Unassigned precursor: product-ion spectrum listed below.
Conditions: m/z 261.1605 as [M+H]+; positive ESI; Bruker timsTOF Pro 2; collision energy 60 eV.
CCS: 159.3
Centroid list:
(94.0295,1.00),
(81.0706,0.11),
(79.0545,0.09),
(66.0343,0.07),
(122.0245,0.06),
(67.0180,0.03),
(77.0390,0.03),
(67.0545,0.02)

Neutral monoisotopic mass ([M+H]+): 261.1605 - 1.0073 = 260.1532 Da
Candidates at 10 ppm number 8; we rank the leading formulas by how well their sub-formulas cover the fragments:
C15H20N2O2 +2.9 ppm, 100%
C12H21FN2O3 -1.5 ppm, 98%
C10H21ClN6 +6.2 ppm, 98%
C8H20N8S +0.2 ppm, 96%
Fragment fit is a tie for C15H20N2O2 and C10H21ClN6. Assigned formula C15H20N2O2 (+2.9 ppm, RDBE 7).
Key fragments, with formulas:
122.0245 C6H4NO2+, loss of C9H17N
94.0295 C5H4NO+, loss of C10H17NO
81.0706 C6H9+, loss of C9H12N2O2
79.0545 C6H7+, loss of C9H14N2O2
67.0180 C4H3O+, loss of C11H18N2O
66.0343 C4H4N+, loss of C11H17NO2
Which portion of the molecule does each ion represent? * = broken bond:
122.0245 *C(=O)c1ncccc1O
94.0295 *c1ncccc1O
81.0706 *C1CCCCC1*
79.0545 *C1CCCCC1*
The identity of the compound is CC1CN(C(=O)c2ncccc2O)C2CCCCC12, formula C15H20N2O2.
